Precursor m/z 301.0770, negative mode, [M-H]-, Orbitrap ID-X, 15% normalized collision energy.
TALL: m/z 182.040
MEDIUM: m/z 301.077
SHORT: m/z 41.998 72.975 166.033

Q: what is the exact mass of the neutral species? 302.0837
Candidate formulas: C14H14N4O2S (+1.8 ppm), C11H15FN4O3S (-2.0 ppm), C10H19FO7S (+2.4 ppm); 26 CHNOPSFCl formulas within 5 ppm
Chemical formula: C14H14N4O2S
Q: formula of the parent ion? C14H13N4O2S-
Peak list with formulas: 182.040 C7H8N3OS-; 41.998 CNO-
Substructure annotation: amide; imide; urea; thioether; benzene ring
Assigned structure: Cc1ccc(SCC(=O)NC(=O)Nc2ccccc2)nn1
So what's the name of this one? N-{[(6-methyl-3-pyridazinyl)sulfanyl]acetyl}-N'-phenylurea
